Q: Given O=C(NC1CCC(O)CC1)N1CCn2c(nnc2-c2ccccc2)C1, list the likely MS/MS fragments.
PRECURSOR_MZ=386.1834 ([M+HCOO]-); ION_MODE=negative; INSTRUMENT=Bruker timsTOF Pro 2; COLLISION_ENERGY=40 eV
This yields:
(157.065 29%) (158.072 8%)[C9H8N3-] (199.099 100%)[C11H11N4-]
Ion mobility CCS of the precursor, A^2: 198.4
